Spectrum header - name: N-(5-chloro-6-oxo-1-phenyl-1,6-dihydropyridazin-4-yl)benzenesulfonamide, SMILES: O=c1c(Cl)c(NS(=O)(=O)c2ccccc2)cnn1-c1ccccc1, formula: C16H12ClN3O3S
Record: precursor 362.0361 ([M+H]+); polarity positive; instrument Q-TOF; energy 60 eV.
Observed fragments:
# m/z,rel_int
77.0397,1.00
87.9957,0.12
103.0424,0.17
104.0503,0.27
131.0615,0.48
132.0454,0.23
159.0555,0.12
165.0224,0.28
167.0143,0.24
186.0666,0.15
194.0244,0.17
220.0282,0.17
